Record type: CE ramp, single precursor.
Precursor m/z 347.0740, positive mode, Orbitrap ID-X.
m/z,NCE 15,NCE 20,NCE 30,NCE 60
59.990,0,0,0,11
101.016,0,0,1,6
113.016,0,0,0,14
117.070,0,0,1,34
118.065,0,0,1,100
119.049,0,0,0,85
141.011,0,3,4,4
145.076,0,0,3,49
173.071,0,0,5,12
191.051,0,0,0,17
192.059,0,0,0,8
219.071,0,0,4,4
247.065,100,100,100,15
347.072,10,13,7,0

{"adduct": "[M+H]+", "fragments": "247.065 C11H11N4OS+, 191.051 C9H9N3S+, 113.016 C4H5N2S+, 59.990 CH2NS+", "formula": "C14H14N6OS2", "smiles": "Cc1ccc(-c2nnc(SCC(=O)Nc3nccs3)n2N)cc1"}
